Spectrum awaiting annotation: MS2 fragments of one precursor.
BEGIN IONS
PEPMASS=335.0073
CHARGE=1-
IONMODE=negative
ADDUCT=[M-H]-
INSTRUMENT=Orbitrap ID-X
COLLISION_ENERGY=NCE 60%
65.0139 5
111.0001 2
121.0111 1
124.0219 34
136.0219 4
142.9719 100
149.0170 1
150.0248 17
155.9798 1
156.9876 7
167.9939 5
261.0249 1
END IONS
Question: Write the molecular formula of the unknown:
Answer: C15H13ClN2OS2
Question: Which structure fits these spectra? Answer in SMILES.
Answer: Cc1sc(NC(=O)CSc2ccc(Cl)cc2)c(C#N)c1C
